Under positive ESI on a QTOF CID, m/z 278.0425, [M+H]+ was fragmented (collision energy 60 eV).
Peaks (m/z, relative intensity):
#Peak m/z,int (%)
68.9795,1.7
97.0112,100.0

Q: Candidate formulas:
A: C7H14F2NO4PS (+1.1 ppm), C9H4FN7O3 (-2.7 ppm), C12H11N3OS2 (+3.1 ppm), C9H7ClF3N5 (+3.7 ppm), C7H3F4N7O (+6.1 ppm); 46 CHNOPSFCl formulas within 10 ppm
Q: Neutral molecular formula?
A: C12H11N3OS2
Q: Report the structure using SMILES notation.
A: c1cc(CNc2nnc(Cc3ccsc3)o2)cs1
